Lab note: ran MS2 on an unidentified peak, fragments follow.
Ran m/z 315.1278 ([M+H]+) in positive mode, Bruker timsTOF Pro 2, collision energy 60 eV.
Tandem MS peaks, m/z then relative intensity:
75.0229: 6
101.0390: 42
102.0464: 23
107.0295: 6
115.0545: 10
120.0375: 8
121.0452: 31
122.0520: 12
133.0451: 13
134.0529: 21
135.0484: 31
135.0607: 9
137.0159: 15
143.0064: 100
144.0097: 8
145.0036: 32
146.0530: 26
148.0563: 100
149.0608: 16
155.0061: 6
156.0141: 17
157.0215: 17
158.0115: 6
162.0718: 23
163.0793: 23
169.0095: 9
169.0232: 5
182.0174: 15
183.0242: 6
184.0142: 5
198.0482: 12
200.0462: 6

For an [M+H]+ ion, the uncharged species has mass 315.1278 - 1.0073 = 314.1205 Da.
A 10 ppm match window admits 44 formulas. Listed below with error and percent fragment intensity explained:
C15H20ClFN2O2 +2.5 ppm, 87%
C14H20FN2O3P +3.1 ppm, 87%
C16H15FN4O2 +8.3 ppm, 73%
Coverage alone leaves C15H20ClFN2O2 and C14H20FN2O3P tied. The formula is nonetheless C15H20ClFN2O2 (+2.5 ppm, RDBE 6).
Top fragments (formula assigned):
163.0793 C10H10FN+, loss of C5H11ClNO2
148.0563 C9H7FN+, loss of C6H14ClNO2
146.0530 C10H7F+, loss of C5H14ClN2O2
143.0064 C7H5ClF+, loss of C8H16N2O2
135.0484 C8H6FN+, loss of C7H15ClNO2
121.0452 C8H6F+, loss of C7H15ClN2O2
101.0390 C8H5+, loss of C7H16ClFN2O2
So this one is 3-[2-(3-chloro-4-fluorophenyl)morpholin-4-yl]-N-ethylpropanamide, C15H20ClFN2O2, with SMILES CCNC(=O)CCN1CCOC(c2ccc(F)c(Cl)c2)C1.
